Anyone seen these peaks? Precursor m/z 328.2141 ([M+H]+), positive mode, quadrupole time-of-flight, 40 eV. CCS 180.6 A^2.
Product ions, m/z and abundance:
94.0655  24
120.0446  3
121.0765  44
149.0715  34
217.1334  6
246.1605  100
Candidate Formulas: C18H25N5O (+2.8 ppm), C18H33NS2 (+4.2 ppm), C15H31F2NO2S (+7.5 ppm); 16 CHNOPSFCl formulas within 10 ppm
Formula: C18H25N5O
Smiles: Cc1cnn(CC2CCCCN2C(=O)c2ccnc(N(C)C)c2)c1
